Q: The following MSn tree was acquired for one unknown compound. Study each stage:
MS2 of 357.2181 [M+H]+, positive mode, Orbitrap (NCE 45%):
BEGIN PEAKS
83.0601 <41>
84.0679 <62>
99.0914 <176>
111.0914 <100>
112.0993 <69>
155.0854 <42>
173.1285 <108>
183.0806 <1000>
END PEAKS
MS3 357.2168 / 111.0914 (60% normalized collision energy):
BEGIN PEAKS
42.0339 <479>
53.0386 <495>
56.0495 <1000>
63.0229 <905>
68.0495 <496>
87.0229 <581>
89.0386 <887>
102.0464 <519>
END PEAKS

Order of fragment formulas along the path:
C21H29N2O3+, minus C15H18O3 gives C6H11N2+
Which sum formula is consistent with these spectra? C21H28N2O3
In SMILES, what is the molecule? OCCOCCN1CCN(Cc2cccc(Oc3ccccc3)c2)CC1
